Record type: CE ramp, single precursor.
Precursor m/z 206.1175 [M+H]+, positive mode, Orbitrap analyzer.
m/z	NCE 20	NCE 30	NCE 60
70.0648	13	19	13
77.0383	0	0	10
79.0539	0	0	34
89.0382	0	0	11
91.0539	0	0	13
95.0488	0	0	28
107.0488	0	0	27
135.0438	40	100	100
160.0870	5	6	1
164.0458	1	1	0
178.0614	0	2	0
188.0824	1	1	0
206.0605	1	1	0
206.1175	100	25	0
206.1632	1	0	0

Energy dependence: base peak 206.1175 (C12H16NO2+) at low CE -> 135.0438 (C8H7O2+) at high CE.
1. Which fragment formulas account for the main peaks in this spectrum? 135.0438 C8H7O2+; 107.0488 C7H7O+; 95.0488 C6H7O+; 91.0539 C7H7+; 89.0382 C7H5+; 79.0539 C6H7+; 77.0383 C6H5+; 70.0648 C4H8N+
2. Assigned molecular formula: C12H15NO2
3. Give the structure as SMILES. O=C(O)c1cccc(CN2CCCC2)c1
